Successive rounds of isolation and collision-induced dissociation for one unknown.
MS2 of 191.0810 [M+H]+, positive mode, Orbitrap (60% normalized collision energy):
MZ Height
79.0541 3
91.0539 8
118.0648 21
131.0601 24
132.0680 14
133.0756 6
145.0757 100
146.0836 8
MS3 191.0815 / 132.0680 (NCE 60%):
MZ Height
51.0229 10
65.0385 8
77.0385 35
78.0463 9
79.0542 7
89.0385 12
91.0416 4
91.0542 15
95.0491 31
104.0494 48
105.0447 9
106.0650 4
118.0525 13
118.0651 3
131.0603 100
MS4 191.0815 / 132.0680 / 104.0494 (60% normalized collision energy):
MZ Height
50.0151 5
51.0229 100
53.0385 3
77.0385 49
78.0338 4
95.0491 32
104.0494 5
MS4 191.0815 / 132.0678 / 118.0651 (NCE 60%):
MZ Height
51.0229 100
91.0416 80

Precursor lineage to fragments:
C10H11N2O2+, minus C2H3O2 gives C8H8N2+, minus CH2N gives C7H6N+
C10H11N2O2+, minus C2H3O2 gives C8H8N2+, minus N gives C8H8N+
Deduce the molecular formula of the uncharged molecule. C10H10N2O2. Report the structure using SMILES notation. c1nc2cc(C)ccc2n1CC(=O)O.
